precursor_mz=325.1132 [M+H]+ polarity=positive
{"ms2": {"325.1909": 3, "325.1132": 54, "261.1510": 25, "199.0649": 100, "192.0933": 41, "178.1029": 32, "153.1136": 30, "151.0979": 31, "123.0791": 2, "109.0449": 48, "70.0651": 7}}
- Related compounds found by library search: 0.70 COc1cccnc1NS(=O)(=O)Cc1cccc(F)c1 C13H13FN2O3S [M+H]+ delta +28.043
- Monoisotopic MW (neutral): 324.1056
- Give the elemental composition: C14H17FN4O2S
- Formula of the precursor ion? C14H18FN4O2S+
- Which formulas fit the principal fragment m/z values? 199.0649 C7H11N4OS+, 153.1136 C7H13N4+, 151.0979 C7H11N4+, 109.0449 C7H6F+, 70.0651 C4H8N+
- Which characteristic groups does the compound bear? sulfonamide, benzene ring, pyrrolidine, aryl fluoride
- Identity: 3-{1-[(3-FLUOROPHENYL)METHANESULFONYL]PYRROLIDIN-2-YL}-5-METHYL-4H-1,2,4-TRIAZOLE
- Assigned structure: Cc1nc(C2CCCN2S(=O)(=O)Cc2cccc(F)c2)n[nH]1
- Instrument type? Orbitrap ID-X
- Which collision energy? NCE 20%
